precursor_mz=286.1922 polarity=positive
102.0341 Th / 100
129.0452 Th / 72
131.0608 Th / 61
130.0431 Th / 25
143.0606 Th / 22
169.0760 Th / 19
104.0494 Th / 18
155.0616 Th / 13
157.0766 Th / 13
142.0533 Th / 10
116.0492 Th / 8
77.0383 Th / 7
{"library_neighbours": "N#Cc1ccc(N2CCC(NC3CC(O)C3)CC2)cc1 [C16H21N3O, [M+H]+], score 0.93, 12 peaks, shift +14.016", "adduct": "[M+H]+", "formula": "C17H23N3O", "fragments": "169.0760 C11H9N2+; 157.0766 C10H9N2+; 155.0616 C10H7N2+; 143.0606 C9H7N2+; 131.0608 C8H7N2+; 129.0452 C8H5N2+; 104.0494 C7H6N+; 102.0341 C7H4N+", "name": "4-[4-(2-methylmorpholin-4-yl)piperidin-1-yl]benzonitrile", "smiles": "CC1CN(C2CCN(c3ccc(C#N)cc3)CC2)CCO1", "instrument": "Bruker timsTOF Pro 2", "collision_energy": "60 eV", "ccs": "174.2"}
